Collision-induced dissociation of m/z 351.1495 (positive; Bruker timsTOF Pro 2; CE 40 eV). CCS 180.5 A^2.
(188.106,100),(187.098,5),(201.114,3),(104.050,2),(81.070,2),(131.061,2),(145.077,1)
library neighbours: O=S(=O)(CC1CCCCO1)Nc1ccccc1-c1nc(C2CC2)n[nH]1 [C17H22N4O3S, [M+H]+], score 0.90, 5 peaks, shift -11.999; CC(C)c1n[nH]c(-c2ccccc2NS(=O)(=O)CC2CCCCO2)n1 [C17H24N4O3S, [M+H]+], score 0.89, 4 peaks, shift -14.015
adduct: [M+H]+
formula: C16H22N4O3S
precursor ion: C16H23N4O3S+
smiles: CCc1n[nH]c(-c2ccccc2NS(=O)(=O)CC2CCCCO2)n1
name: N-[2-(3-ethyl-1H-1,2,4-triazol-5-yl)phenyl]-1-(oxan-2-yl)methanesulfonamide
